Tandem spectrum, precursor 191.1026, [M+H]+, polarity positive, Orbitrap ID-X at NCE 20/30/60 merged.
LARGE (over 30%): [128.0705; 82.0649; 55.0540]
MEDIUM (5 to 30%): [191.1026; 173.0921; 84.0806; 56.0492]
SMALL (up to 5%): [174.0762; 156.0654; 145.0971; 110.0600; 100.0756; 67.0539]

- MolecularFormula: C7H14N2O4
- So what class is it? Organic acids and derivatives / Carboxylic acids and derivatives
- Elucidated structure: NC(CCCC(N)C(=O)O)C(=O)O
- Which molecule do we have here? 2,6-Diaminopimelic acid
